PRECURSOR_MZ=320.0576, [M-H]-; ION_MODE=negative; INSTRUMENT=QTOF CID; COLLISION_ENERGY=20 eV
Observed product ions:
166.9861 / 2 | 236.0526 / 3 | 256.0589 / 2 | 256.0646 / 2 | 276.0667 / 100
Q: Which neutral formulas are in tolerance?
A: C13H14F3NO3S (+0.7 ppm), C8H10ClF2N9O (-5.0 ppm), C9H13F5N3O2P (-5.2 ppm), C9H17ClFNO8 (+6.9 ppm), C9H14F3NO8 (-7.1 ppm); 72 CHNOPSFCl formulas within 10 ppm
Q: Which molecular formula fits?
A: C13H14F3NO3S
Q: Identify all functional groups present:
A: carboxylic acid; amide; thiophene; trifluoromethyl
Q: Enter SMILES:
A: O=C(O)c1ccc(C(=O)N(CC2CCC2)CC(F)(F)F)s1
